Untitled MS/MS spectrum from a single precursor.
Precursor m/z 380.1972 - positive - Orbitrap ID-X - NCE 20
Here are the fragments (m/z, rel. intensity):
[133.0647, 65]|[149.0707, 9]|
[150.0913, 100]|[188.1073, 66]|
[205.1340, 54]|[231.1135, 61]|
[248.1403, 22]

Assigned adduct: [M+H]+. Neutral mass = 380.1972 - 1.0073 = 379.1899 Da.
How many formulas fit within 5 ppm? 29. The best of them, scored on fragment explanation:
C22H25N3O3 +0.9 ppm, 100%
C15H25N9OS -0.9 ppm, 100%
C19H26FN3O4 -2.1 ppm, 100%
C17H26ClN7O +3.1 ppm, 100%
C16H26N7O2P +3.6 ppm, 100%
Rather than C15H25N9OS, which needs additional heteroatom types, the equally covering C22H25N3O3 is selected (+0.9 ppm, RDBE 12).
Main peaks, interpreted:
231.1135 C13H15N2O2+, loss of C9H11NO
205.1340 C12H17N2O+, loss of C10H9NO2
188.1073 C12H14NO+, loss of C10H12N2O2
150.0913 C9H12NO+, loss of C13H14N2O2
133.0647 C9H9O+, loss of C13H17N3O2
The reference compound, O=C(NCc1cccc(NC(=O)C2CCC2)c1)NC1c2ccccc2CC1O, has the formula C22H25N3O3.
